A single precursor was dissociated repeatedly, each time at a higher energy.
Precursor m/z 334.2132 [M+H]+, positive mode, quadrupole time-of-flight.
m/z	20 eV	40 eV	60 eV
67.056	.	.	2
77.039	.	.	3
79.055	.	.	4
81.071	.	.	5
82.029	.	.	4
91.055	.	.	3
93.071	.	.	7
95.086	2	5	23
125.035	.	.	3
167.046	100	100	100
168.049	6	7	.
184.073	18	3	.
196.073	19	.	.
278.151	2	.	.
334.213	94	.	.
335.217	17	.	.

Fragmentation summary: 196.073 C8H10N3O3+, 184.073 C7H10N3O3+, 167.046 C7H7N2O3+, 95.086 C7H11+
Write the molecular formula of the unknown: C18H27N3O3
What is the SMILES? CC(C)C1N(C(=O)c2c(OC)ncnc2OC)CC12CCCCC2
